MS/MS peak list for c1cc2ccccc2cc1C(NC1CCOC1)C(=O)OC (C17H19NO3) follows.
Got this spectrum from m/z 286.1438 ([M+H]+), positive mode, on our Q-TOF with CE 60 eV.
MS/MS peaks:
strong (>30%): 127.0548 [C10H7+] 128.0625 [C10H8+] 155.0499 [C11H7O+]
medium (5-30%): 141.0706 [C11H9+] 171.0814 [C12H11O+]
weak (<5%): 115.0549
Collision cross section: 169.7
